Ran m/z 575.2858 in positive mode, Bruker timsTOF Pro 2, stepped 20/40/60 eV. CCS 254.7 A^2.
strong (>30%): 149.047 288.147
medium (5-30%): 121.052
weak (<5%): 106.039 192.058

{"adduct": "[2M+H]+", "formula": "C14H17N5O2", "fragments": "288.147 C14H18N5O2+, 149.047 C6H5N4O+, 121.052 C5H5N4+", "smiles": "CC1(CNC(=O)c2nc(-c3cnccn3)no2)CCCC1"}
